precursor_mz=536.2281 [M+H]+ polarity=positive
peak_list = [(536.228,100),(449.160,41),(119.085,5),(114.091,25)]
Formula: C29H28F3N5O2
Smiles: c12ccc(-c3cc(C(=O)Nc4cccc(C(F)(F)F)c4)ccc3C)cc1cnc(NCCN1CCOCC1)n2
Name: AMG-47a
Instrument: Orbitrap ID-X
Collision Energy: 20% (normalized)
